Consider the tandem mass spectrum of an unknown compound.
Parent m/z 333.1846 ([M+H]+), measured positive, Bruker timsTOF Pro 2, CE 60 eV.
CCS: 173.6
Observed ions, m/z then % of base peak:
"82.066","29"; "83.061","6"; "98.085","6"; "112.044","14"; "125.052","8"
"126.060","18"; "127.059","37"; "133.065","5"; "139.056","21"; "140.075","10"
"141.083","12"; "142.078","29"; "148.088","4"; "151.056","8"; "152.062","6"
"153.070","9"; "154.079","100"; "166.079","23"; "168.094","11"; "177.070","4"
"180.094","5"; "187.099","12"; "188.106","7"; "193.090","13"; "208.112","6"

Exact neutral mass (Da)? 332.1761
What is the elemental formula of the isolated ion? C16H22FN6O+
Peak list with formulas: 166.079 C8H9FN3+, 154.079 C7H9FN3+, 142.078 C6H9FN3+, 126.060 C6H7FN2+, 82.066 C5H8N+
Give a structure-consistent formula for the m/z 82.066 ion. C5H8N+
What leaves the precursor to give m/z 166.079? C8H13N3O
Elemental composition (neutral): C16H21FN6O
What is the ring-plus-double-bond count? 9
Groups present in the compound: tertiary amine, aniline nitrogen, piperazine, pyrimidine, aryl fluoride
Tentative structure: C1CC1c1noc(C2CN(c3ncnc(CC)c3F)CCN2C)n1
